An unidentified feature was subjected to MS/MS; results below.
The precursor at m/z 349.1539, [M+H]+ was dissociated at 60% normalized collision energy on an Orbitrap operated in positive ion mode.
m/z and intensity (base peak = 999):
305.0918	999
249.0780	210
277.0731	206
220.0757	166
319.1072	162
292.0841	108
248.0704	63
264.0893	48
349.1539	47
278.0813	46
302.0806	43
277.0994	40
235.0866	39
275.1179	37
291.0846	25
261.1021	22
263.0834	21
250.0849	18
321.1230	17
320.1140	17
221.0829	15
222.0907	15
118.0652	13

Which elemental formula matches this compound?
C21H20N2O3
Annotated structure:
CCN(CC)c1cc2oc(=O)c(-c3nc4ccccc4o3)cc2cc1C
Common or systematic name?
EMI56
